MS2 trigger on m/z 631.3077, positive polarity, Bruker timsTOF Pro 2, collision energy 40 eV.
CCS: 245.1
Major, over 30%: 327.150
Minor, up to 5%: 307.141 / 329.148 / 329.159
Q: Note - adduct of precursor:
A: [2M+Na]+
Q: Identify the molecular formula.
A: C14H22F2N2O3
